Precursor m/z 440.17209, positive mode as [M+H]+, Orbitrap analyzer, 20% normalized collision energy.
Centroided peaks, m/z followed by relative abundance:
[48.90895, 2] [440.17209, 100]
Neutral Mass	439.1656
Candidate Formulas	C25H21N5O3 (+0.9 ppm), C22H22FN5O4 (-1.8 ppm), C17H25F4N5O2S (-3.9 ppm), C18H31Cl2F4NO2 (-4.5 ppm), C20H29F4NOS2 (+4.9 ppm); 90 CHNOPSFCl formulas within 5 ppm
Formula	C22H22FN5O4
